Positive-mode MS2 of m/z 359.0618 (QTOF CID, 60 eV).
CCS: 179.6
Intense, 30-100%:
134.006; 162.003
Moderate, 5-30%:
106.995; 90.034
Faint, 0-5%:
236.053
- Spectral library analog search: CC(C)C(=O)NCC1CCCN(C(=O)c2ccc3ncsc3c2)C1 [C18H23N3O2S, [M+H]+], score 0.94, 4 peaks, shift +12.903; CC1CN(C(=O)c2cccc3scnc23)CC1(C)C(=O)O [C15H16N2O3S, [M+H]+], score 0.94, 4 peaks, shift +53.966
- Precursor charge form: [M+H]+
- MONOISOTOPIC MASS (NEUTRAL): 358.0543
- Chemical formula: C18H15ClN2O2S
- Top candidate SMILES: O=C(c1ccc2ncsc2c1)N1CCOC(c2ccccc2Cl)C1
